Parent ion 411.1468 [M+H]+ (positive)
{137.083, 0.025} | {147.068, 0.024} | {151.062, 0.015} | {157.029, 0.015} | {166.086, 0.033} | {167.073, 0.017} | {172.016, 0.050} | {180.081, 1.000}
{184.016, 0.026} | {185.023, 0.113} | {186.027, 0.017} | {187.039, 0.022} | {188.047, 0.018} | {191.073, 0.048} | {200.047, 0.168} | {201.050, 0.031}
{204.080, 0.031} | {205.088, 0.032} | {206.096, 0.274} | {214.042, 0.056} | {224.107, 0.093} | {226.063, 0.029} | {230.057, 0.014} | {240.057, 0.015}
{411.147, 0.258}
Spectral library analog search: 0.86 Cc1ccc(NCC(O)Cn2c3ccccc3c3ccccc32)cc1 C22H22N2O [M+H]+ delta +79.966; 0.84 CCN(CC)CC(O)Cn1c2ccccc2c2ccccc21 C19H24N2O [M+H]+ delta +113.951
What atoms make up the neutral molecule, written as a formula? C23H23ClN2O3
Propose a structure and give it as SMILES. COc1cc(NCC(O)Cn2c3ccccc3c3ccccc32)c(OC)cc1Cl
Which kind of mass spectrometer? Orbitrap ID-X
Which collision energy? stepped or merged NCE 20/30/60
